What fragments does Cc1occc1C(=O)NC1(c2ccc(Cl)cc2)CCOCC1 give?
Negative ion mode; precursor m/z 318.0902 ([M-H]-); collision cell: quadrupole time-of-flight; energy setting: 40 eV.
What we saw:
123.0333	100
81.0343	91
176.0717	34
111.0020	22
134.0605	18
236.0481	15
178.0079	9
260.0509	5
318.0959	5
192.0253	4
122.0224	4
148.0756	3
117.0609	2
Collision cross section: 174.8
